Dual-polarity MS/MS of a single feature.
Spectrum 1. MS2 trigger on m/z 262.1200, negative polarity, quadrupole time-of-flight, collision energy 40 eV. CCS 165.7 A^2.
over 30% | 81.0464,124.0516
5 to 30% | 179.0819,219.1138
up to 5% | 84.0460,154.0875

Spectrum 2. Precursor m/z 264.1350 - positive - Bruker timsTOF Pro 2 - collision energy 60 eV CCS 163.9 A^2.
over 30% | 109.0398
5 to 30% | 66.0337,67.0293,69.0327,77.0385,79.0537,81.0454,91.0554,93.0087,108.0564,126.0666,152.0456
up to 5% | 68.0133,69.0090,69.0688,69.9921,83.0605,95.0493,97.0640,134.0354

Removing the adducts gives 263.1273 from 262.1200 as [M-H]-, 263.1277 from 264.1350 as [M+H]+.
{"formula": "C13H17N3O3", "fragments": "from the [M+H]+ precursor, 152.0456 C6H6N3O2+, 126.0666 C5H8N3O+, 109.0398 C5H5N2O+, 108.0564 C5H6N3+, 67.0293 C3H3N2+", "smiles": "Cc1cc(NC(=O)C2CCOC2C2CC2)nc(=O)[nH]1"}
